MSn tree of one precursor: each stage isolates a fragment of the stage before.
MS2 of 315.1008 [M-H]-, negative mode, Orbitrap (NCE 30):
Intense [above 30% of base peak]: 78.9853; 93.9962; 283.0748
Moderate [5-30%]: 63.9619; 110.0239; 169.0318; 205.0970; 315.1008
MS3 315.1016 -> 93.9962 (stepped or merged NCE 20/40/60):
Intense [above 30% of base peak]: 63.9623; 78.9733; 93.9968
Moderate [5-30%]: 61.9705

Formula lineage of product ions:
C13H19N2O5S- -(C12H15NO3)-> CH4NO2S-
What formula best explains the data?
C13H20N2O5S
Q: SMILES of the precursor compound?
COC1(CNC(=O)c2ccoc2)CCN(S(C)(=O)=O)CC1
